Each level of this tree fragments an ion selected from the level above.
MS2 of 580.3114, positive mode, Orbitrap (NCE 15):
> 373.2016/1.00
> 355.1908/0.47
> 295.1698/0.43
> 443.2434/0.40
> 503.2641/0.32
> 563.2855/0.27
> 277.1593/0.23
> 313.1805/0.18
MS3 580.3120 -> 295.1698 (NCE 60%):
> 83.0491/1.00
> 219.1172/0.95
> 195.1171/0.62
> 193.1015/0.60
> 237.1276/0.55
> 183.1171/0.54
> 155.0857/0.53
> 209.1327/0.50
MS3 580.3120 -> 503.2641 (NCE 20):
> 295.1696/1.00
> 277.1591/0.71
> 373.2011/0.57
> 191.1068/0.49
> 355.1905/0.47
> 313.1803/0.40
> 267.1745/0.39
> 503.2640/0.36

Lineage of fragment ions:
C30H46NO10+ -(C2H7NO2)-> C28H39O8+
Which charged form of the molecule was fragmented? [M+NH4]+
Formula: C30H42O10
What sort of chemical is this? Diterpenoids
Proposed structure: C12C(OC(=O)CCC)C(C)CC1(OC(C)=O)C(=O)C1(C)C3CC(C)(C)C(OC(C)=O)C3C(=O)C1(C)C2OC(C)=O
